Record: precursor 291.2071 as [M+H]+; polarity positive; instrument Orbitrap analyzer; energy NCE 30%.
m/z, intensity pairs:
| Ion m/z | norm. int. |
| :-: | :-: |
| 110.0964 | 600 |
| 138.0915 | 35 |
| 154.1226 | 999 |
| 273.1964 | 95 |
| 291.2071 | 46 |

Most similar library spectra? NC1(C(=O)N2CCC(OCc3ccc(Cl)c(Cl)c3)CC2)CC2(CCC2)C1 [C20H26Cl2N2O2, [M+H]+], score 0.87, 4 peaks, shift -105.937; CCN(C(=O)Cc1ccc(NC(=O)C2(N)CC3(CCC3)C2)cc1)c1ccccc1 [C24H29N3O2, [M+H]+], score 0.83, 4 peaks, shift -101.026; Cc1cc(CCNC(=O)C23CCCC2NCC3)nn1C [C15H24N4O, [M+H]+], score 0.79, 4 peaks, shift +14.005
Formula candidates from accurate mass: C17H26N2O2 (+1.4 ppm), C14H27FN2O3 (-2.6 ppm), C12H27ClN6 (+4.3 ppm), C15H31O3P (-4.3 ppm); 6 CHNOPSFCl formulas within 5 ppm
From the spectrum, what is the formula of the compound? C17H26N2O2
Record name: N-(5-ethyl-2-hydroxyphenyl)-3-(piperidin-3-yl)butanamide
Proposed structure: CCc1ccc(O)c(NC(=O)CC(C)C2CCCNC2)c1
